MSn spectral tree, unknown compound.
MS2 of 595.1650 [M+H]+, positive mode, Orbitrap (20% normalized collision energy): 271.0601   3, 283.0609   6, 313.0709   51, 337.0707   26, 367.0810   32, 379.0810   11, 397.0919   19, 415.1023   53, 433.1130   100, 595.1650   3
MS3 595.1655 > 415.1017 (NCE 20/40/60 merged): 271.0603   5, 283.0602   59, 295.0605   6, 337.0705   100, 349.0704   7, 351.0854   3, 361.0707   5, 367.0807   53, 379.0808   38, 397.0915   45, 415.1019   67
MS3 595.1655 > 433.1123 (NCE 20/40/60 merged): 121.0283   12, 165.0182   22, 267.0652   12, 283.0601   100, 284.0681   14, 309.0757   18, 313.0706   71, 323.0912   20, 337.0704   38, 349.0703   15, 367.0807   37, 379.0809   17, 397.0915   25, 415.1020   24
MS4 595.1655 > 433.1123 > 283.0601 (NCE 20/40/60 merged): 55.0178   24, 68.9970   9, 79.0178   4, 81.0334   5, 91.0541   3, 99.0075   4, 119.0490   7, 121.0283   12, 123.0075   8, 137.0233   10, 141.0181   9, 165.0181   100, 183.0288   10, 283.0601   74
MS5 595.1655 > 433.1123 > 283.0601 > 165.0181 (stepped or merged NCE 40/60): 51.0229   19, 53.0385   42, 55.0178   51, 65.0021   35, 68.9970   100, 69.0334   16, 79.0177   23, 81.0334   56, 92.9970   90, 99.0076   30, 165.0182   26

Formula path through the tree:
C27H31O15+ -(C6H12O6)-> C21H19O9+
C27H31O15+ -(C6H10O5)-> C21H21O10+ -(C5H10O5)-> C16H11O5+
Molecular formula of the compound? C27H30O15
What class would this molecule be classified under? Phenylpropanoids and polyketides / Flavonoids
Elucidated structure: O=c1cc(-c2ccc(O)cc2)oc2cc(O)c(C3OC(CO)C(O)C(O)C3OC3OC(CO)C(O)C(O)C3O)c(O)c12
Common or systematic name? Meloside A
Producer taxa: Cucumis sativus, Cucumis melo
